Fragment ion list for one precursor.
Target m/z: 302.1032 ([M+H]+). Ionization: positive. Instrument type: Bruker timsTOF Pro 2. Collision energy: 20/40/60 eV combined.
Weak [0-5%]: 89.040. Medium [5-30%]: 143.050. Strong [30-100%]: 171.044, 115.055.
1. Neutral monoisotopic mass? 301.0950
2. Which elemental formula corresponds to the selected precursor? C16H16NO5+
3. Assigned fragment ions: 171.044 C11H7O2+, 143.050 C10H7O+, 115.055 C9H7+
4. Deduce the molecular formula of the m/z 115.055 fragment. C9H7+
5. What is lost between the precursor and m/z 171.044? C5H9NO3
6. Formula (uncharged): C16H15NO5
7. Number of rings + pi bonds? 10
8. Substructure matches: carboxylic acid; amide; benzene ring; morpholine; furan
9. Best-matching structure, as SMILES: O=C(O)C1COCCN1C(=O)c1cccc(-c2ccoc2)c1
10. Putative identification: 4-[3-(furan-3-yl)benzoyl]morpholine-3-carboxylic acid
